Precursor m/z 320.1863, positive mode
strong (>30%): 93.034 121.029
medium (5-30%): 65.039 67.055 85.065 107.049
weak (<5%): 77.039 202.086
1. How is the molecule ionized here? [M+H]+
2. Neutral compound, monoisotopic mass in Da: 319.1784
3. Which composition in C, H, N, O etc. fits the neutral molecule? C18H25NO4
4. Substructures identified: amide; benzene ring; morpholine
5. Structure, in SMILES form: C1COC(C)(C)CN1C(=O)c1ccc(OCC2CCCO2)cc1
6. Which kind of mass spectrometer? Bruker timsTOF Pro 2
7. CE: 60 eV
8. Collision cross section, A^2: 181.8
